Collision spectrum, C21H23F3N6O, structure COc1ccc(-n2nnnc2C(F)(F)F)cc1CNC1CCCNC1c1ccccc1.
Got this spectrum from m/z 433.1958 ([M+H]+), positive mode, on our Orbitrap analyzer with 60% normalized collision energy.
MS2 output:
+++ (over 30%) at m/z 132.081 [C9H10N+]	160.112 [C11H14N+]	179.042	199.048.
++ (5 to 30%) at m/z 82.065 [C5H8N+]	84.081 [C5H10N+]	91.054 [C7H7+]	103.054 [C8H7+]	115.054 [C9H7+]	117.057	117.070 [C9H9+]	128.062	130.065 [C9H8N+]	131.086 [C10H11+]	157.040	181.058	197.052	201.064	229.059.
+ (up to 5%) at m/z 217.059.
